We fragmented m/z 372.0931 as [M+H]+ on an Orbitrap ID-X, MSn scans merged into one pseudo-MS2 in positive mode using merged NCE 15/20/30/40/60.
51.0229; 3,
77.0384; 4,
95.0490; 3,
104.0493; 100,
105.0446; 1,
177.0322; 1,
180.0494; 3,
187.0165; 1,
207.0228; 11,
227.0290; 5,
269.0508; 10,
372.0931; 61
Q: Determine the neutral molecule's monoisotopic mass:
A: 371.0857
Q: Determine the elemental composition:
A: C17H11F6N3
Q: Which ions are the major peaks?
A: 269.0508 C10H7F6N2+, 104.0493 C7H6N+, 77.0384 C6H5+
Q: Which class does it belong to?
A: Triazines / 1,3,5-triazines
Q: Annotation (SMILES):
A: C1(c2ccccc2)=NC(C(F)(F)F)(C(F)(F)F)N=C(c2ccccc2)N1
